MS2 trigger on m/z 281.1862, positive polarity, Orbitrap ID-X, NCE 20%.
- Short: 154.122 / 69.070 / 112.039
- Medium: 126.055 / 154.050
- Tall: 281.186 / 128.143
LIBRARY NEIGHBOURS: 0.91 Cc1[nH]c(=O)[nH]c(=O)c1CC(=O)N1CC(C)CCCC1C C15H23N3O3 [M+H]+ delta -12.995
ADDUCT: [M+H]+
CANDIDATE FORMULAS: C15H24N2O3 (+0.8 ppm), C13H26F2N2S (+1.6 ppm), C8H24N8OS (-1.6 ppm); 6 CHNOPSFCl formulas within 5 ppm
FORMULA: C15H24N2O3
PRECURSOR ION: C15H25N2O3+
FRAGMENTS: 154.050 C7H8NO3+; 128.143 C8H18N+; 126.055 C6H8NO2+
SMILES: CCC1CCCN(C(=O)CCc2cc(OC)no2)CC1
